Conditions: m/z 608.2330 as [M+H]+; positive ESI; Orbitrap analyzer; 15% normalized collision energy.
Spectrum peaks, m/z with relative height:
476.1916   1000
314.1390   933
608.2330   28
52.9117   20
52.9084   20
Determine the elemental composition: C29H37NO13. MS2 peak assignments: 476.1916 C24H30NO9+, 314.1390 C18H20NO4+. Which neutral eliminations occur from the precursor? C5H8O4 (an anhydropentose) to 476.1916. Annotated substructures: amide; phenol; alcohol; glycoside; benzene ring. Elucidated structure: CC(=O)N1CCc2ccc(O)c(OC3OC(COC4OCC(O)(CO)C4O)C(O)C(O)C3O)c2C1Cc1ccc(O)cc1.
